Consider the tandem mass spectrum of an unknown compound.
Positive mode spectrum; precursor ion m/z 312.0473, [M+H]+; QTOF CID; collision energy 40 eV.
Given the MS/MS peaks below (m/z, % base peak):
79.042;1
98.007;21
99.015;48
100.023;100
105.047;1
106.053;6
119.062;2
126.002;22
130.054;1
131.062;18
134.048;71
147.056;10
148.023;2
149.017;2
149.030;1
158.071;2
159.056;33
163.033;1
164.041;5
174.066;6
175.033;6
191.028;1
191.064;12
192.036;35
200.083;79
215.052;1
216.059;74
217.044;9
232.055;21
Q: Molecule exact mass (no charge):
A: 311.0398
Q: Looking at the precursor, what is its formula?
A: C12H14N3O3S2+
Q: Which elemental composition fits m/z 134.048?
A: C7H6N2O+
Q: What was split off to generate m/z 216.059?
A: CH4O3S
Q: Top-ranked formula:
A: C12H13N3O3S2
Q: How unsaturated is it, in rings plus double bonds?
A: 8
Q: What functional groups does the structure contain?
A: amide, aniline nitrogen, sulfonamide, benzene ring, thiazole
Q: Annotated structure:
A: n1cc(C(=O)Nc2ccccc2NS(C)(=O)=O)sc1C
Q: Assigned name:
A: N-(2-methanesulfonamidophenyl)-2-methyl-1,3-thiazole-5-carboxamide
